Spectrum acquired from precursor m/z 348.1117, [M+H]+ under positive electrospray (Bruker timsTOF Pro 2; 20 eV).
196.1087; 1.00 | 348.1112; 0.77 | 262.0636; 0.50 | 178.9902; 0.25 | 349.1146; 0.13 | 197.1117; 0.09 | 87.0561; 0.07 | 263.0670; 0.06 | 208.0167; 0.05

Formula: C17H18ClN3O3
Precursor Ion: C17H19ClN3O3+
Smiles: C1(=O)NCCN1C1CCN(C(=O)c2oc3ccccc3c2Cl)CC1
